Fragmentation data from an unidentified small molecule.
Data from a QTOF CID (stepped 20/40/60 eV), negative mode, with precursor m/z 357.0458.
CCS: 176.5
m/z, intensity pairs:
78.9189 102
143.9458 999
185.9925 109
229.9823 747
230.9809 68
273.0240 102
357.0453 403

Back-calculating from [M-H]-, 357.0458 + 1.0073 yields a neutral mass of 358.0531 Da.
Allowing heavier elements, C14H19BrN2O4 fits at +0.7 ppm (RDBE 6).
The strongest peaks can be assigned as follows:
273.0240 C10H14BrN2O2-, loss of C4H4O2
185.9925 C7H9BrN-, loss of C7H9NO4
143.9458 C4H3BrN-, loss of C10H15NO4
78.9189 Br-, loss of C14H18N2O4; bromide
Candidate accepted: CC(C)n1cc(Br)cc1C(=O)N1CCOC(CC(=O)O)C1, C14H19BrN2O4.
Configuration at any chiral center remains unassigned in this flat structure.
